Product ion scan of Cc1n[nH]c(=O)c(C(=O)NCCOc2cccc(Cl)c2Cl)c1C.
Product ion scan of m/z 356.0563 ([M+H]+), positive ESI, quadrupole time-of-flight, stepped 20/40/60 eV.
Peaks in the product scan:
• 356.0558(496)
• 338.0462(435)
• 194.0931(1000)
• 188.9867(341)
• 151.0511(872)
• 150.0669(997)
• 125.0159(157)
• 95.0501(155)
